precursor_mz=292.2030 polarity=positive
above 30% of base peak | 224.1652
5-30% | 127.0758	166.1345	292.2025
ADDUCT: [M+H]+
FORMULA: C16H25N3O2
PRECURSOR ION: C16H26N3O2+
GROUPS: amide; piperidine; pyrazole
SMILES: c1ccnn1CC1CCCCN1C(=O)CCC1CCCO1
INSTRUMENT: Bruker timsTOF Pro 2
COLLISION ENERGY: 20 eV
CCS: 165.8
